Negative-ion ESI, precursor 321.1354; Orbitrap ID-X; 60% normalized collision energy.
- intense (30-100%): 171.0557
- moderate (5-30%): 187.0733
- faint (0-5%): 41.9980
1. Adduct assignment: [M-H]-
2. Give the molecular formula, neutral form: C18H18N4O2
3. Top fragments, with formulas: 171.0557 C10H7N2O-, 41.9980 CNO-
4. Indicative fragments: 41.9980 = cyanate
5. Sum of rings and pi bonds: 12
6. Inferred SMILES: CN(Cc1ccccn1)C(=O)CCc1nc2ccccc2c(=O)[nH]1
